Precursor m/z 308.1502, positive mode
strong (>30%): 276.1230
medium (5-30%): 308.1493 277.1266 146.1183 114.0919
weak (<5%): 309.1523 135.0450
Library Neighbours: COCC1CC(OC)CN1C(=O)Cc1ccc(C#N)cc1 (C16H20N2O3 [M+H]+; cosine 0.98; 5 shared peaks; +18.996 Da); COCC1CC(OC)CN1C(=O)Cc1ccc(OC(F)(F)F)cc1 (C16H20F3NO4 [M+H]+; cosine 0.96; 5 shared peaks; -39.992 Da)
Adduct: [M+H]+
Formula: C16H21NO5
Fragments: 276.1230 C15H18NO4+; 146.1183 C7H16NO2+; 114.0919 C6H12NO+
Neutral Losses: CH4O (methanol) to 276.1230
Smiles: COCC1CC(OC)CN1C(=O)Cc1ccc(C(=O)O)cc1
Instrument: Bruker timsTOF Pro 2
Collision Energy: 20 eV
